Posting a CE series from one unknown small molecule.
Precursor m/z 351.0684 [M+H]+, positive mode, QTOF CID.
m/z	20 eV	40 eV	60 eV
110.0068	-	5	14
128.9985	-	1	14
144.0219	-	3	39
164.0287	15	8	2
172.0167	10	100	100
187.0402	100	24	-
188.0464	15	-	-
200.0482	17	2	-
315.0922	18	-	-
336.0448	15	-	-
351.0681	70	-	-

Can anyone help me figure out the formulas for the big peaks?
336.0448 C14H13ClN4O2S+, 315.0922 C15H15N4O2S+, 172.0167 C7H7ClNO2+
From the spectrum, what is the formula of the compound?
C15H15ClN4O2S
Any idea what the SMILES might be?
COc1cc(NCc2nc(-c3cccs3)n[nH]2)c(OC)cc1Cl
Chemical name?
4-chloro-2,5-dimethoxy-N-{[3-(thiophen-2-yl)-1H-1,2,4-triazol-5-yl]methyl}aniline
